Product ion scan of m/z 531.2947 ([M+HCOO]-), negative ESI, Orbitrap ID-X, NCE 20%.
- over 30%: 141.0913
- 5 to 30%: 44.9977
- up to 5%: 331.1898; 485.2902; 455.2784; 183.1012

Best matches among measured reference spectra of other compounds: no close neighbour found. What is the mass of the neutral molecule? 486.2981. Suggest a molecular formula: C29H42O6. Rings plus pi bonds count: 9. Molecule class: Lipids and lipid-like molecules > Steroids and steroid derivatives > Pregnane steroids. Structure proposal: CC12CCC(=O)C=C1CCC1C2C(O)CC2(C)C1CCC2(O)C(=O)COC(=O)CCC1CCCC1. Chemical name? Hydrocortisone cypionate.
